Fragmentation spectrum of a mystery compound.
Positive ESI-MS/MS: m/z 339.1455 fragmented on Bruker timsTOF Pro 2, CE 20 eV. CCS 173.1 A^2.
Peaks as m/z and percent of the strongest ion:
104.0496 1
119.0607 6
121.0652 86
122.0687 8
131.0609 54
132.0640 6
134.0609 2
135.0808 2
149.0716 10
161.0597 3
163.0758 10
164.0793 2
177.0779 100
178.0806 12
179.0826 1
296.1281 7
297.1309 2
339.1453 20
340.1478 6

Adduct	[M+H]+
Formula	C18H18N4O3
Groups	ester, methoxy, benzene ring
Smiles	c1ccccc1-n1nnnc1COC(=O)CCc1ccc(OC)cc1
